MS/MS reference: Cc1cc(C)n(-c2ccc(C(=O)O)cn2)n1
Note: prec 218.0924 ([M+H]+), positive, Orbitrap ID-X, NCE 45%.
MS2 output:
ProductMz | I | Ion
78.0335 | 17 | C5H4N+
131.0601 | 13 | 
131.0727 | 13 | 
144.0805 | 18 | 
145.0883 | 14 | 
149.0706 | 36 | 
174.0549 | 77 | 
175.0627 | 100 | 
177.0658 | 12 | 
186.0422 | 18 | C10H6N2O2+
218.0923 | 54 | C11H12N3O2+
